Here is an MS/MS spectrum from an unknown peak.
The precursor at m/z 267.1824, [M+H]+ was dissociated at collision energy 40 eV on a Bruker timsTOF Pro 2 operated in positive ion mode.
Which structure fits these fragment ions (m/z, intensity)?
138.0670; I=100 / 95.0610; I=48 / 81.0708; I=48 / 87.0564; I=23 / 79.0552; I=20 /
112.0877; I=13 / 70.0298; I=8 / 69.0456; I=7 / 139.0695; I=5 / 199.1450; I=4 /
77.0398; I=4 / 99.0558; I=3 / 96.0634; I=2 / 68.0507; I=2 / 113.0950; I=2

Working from [M+H]+: M = 267.1824 - 1.0073 = 266.1751 Da.
Note: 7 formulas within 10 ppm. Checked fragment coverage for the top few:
C10H23FN4O3 -1.1 ppm, 68%
C11H27N2O3P -3.0 ppm, 48%
C13H22N4O2 +3.2 ppm, 97%
Best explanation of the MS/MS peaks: C13H22N4O2 (+3.2 ppm, RDBE 5).
Candidate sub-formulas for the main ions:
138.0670 C6H8N3O+, loss of C7H15NO
112.0877 C5H10N3+, loss of C8H13NO2
95.0610 C5H7N2+, loss of C8H16N2O2
87.0564 C3H7N2O+, loss of C10H16N2O
81.0708 C6H9+, loss of C7H14N4O2
79.0552 C6H7+, loss of C7H16N4O2
70.0298 C3H4NO+, loss of C10H19N3O
Substructure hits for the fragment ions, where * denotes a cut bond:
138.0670 *C(=O)NCCn1cccn1
112.0877 *NCCn1cccn1
95.0610 *CCn1cccn1
81.0708 *CC1(C*)CCC1
The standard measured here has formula C13H22N4O2 and structure COCC1(CNC(=O)NCCn2cccn2)CCC1.
